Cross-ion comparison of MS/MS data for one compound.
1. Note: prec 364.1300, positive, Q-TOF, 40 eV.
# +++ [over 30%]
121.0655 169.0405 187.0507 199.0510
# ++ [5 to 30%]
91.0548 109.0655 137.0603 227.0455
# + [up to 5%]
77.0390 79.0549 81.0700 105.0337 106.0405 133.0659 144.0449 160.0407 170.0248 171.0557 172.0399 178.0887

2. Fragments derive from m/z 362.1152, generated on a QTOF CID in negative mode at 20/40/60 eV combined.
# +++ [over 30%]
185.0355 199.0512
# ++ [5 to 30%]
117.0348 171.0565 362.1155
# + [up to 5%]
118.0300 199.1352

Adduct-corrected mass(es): 363.1227 from 364.1300 as [M+H]+, 363.1225 from 362.1152 as [M-H]-.
Best-fit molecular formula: C20H17N3O4. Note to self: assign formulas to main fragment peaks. from the [M+H]+ precursor, 199.0510 C11H7N2O2+, 187.0507 C10H7N2O2+, 169.0405 C10H5N2O+, 121.0655 C8H9O+, 91.0548 C7H7+. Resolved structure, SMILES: COc1cccc(CNC(=O)Cn2cnc3c(oc4ccccc43)c2=O)c1.
